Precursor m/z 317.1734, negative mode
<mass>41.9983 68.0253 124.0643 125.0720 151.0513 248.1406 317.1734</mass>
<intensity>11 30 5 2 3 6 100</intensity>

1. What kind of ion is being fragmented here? [M-H]-
2. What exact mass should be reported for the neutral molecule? 318.1804
3. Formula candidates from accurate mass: C15H22N6O2 (+0.8 ppm), C12H26ClF3N4 (+2.7 ppm), C20H27FS (-3.4 ppm); 14 CHNOPSFCl formulas within 5 ppm
4. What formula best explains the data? C15H22N6O2
5. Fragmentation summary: 248.1406 C13H18N3O2-, 151.0513 C7H7N2O2-, 124.0643 C6H8N2O-, 68.0253 C2H2N3-, 41.9983 CNO-
6. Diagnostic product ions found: 41.9983 = cyanate
7. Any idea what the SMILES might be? C(=O)(Nc1cc(C(C)C)on1)N1CCC(Cn2ccnn2)CC1
8. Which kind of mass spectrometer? Orbitrap ID-X
9. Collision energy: NCE 20%
